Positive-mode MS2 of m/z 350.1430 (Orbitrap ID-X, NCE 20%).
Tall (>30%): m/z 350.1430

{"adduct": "[M+H]+", "formula": "C19H19N5S", "smiles": "CN1CCC(c2nnc3sc(-c4ccc5ccccc5c4)nn23)CC1"}
